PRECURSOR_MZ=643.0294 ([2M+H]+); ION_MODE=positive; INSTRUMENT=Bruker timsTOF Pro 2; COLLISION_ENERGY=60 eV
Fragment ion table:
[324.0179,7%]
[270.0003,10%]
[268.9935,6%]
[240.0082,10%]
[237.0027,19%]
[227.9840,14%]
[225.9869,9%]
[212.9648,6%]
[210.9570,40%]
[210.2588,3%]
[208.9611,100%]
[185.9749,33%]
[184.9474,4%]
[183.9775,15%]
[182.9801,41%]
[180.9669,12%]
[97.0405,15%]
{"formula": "C13H12BrN3O2", "groups": "imide; nitrile; urea; benzene ring; aryl bromide", "smiles": "N#CCCN1C(=O)CC(c2cccc(Br)c2)NC1=O"}
